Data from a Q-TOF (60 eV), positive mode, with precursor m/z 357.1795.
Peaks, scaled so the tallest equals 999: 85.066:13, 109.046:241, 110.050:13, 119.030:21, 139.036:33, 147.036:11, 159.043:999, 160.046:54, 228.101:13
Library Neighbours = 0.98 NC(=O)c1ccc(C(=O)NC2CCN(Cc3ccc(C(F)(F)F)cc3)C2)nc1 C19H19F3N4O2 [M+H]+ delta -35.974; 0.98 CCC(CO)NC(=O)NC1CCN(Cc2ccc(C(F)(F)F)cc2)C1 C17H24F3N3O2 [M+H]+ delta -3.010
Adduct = [M+H]+
Candidate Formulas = C21H25FN2S (-0.1 ppm), C18H23F3N2O2 (+3.0 ppm), C23H26ClF (+4.3 ppm), C21H22F2N2O (+6.2 ppm); 59 CHNOPSFCl formulas within 10 ppm
Formula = C18H23F3N2O2
Smiles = N1(Cc2ccc(C(F)(F)F)cc2)CCC(NC(=O)C2CCOCC2)C1
Name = N-(1-{[4-(trifluoromethyl)phenyl]methyl}pyrrolidin-3-yl)oxane-4-carboxamide
